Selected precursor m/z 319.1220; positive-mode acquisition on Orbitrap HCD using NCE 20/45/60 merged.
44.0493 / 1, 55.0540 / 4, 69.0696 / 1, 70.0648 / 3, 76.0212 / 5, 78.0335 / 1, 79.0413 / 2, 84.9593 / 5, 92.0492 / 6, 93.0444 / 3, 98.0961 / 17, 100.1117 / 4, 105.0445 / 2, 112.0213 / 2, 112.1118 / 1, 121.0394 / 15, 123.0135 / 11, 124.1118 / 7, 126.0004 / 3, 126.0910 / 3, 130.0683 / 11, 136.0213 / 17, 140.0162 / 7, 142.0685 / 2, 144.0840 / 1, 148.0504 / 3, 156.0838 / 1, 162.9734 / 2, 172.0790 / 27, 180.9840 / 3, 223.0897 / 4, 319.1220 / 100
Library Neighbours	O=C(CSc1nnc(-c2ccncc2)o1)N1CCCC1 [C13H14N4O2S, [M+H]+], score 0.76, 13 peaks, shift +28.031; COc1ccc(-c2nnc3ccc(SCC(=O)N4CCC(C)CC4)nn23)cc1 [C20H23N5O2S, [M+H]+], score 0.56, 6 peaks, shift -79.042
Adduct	[M+H]+
Formula	C15H18N4O2S
Precursor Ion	C15H19N4O2S+
Fragments	172.0790 C8H14NOS+; 130.0683 C6H12NS+; 124.1118 C8H14N+; 123.0135 C6H5NS+; 98.0961 C6H12N+
Smiles	O=C(CSc1nnc(-c2ccncc2)o1)N1CCCCCC1
